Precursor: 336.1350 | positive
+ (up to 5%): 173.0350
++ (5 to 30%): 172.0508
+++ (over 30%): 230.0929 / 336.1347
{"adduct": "[M+H]+", "formula": "C19H17N3O3", "groups": "amide, benzene ring", "smiles": "CC1COc2ccccc2CN1C(=O)c1n[nH]c(=O)c2ccccc12", "instrument": "Bruker timsTOF Pro 2", "collision_energy": "20 eV", "ccs": "174.7"}
